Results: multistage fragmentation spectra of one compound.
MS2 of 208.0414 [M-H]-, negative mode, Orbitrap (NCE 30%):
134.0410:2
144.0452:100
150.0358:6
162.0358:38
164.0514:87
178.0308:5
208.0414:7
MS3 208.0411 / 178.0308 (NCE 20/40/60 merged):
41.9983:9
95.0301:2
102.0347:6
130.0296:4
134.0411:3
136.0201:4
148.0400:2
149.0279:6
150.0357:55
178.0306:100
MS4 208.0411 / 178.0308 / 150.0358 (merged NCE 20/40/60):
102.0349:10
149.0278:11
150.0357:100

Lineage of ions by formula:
C10H7FNO3-, minus CH2O gives C9H5FNO2-, minus CO gives C8H5FNO-
Question: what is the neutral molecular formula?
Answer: C10H8FNO3
Question: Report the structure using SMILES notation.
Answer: O=C1CCc2cc(C(=O)O)c(F)cc2N1
